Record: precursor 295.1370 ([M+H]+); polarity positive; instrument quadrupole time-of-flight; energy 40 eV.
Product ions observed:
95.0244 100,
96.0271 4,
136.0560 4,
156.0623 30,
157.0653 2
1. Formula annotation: C14H16F2N4O
2. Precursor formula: C14H17F2N4O+
3. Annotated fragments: 156.0623 C8H8F2N+; 136.0560 C8H7FN+; 95.0244 C4H3N2O+
4. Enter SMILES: CN(C)C(CNC(=O)c1cc[nH]n1)c1c(F)cccc1F
